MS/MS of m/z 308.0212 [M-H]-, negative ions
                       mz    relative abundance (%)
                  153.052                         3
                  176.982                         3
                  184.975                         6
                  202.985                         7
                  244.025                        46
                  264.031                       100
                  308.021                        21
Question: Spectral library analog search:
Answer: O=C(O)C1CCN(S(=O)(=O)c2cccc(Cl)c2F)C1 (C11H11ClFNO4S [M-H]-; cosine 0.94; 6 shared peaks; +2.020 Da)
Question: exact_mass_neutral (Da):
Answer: 309.0283
Question: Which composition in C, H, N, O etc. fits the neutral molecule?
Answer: C11H10F3NO4S
Question: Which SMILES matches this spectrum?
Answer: O=C(O)C1CCN(S(=O)(=O)c2ccc(F)c(F)c2F)C1
Question: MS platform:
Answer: Bruker timsTOF Pro 2
Question: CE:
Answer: 20 eV
Question: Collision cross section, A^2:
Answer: 156.8
